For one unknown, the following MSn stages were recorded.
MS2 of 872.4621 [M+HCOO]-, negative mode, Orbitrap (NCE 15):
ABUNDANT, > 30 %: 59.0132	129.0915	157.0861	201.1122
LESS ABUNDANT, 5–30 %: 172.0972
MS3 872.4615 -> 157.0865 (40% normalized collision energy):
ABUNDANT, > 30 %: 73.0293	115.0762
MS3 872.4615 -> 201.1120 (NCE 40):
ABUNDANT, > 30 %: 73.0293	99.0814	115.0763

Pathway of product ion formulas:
C43H70NO17- -(C35H57NO14)-> C8H13O3-
C43H70NO17- -(C33H53NO13)-> C10H17O4-
{"formula": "C42H69NO15", "name": "josamycin", "smiles": "COC1C(OC(C)=O)CC(=O)OC(C)CC=CC=CC(O)C(C)CC(CC=O)C1OC1OC(C)C(OC2CC(C)(O)C(OC(=O)CC(C)C)C(C)O2)C(N(C)C)C1O"}
